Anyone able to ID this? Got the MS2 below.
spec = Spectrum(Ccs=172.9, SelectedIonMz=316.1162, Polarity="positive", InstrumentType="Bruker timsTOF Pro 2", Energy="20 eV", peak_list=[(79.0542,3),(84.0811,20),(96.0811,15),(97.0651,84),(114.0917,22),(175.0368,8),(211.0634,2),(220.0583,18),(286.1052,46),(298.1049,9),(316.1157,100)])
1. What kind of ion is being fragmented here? [M+H-H2O]+
2. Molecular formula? C15H18F3NO4
3. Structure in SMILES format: c1cc(CC(=O)NCC2(O)CCOCC2)ccc1OC(F)(F)F
4. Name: N-[(4-hydroxyoxan-4-yl)methyl]-2-[4-(trifluoromethoxy)phenyl]acetamide
